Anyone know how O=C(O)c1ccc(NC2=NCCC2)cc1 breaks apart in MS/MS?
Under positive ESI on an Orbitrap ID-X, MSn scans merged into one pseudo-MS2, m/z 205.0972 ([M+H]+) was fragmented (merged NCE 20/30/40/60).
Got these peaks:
MAJOR (over 30%): m/z 188.070 [C11H10NO2+]; 205.097 [C11H13N2O2+]
MODERATE (5 to 30%): m/z 65.038; 68.049 [C4H6N+]; 115.054; 143.073 [C10H9N+]; 144.081 [C10H10N+]; 159.092 [C10H11N2+]
